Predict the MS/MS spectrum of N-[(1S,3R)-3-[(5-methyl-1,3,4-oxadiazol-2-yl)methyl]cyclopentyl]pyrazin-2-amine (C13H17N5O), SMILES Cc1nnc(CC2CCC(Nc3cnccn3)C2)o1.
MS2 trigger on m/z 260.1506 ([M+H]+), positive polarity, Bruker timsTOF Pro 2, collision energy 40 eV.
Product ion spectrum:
strong (>30%): 96.0562 99.0561 165.1036
medium (5-30%): 67.0547 79.0296 79.0546 81.0705 123.0923
weak (<5%): 77.0392 95.0605 106.0659 109.0656 111.0559 201.1133 204.1141 242.1406
CCS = 156.9
